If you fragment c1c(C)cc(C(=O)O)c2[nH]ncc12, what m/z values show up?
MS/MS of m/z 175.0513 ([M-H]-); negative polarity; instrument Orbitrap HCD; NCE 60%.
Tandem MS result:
131.061 100 "C8H7N2-"; 130.053 81 "C8H6N2-"; 129.045 3 "C8H5N2-"; 128.037 2 "C8H4N2-"; 116.037 7 "C7H4N2-"
115.029 2 "C7H3N2-"; 104.050 9; 44.998 7 "CHO2-"; 41.014 31
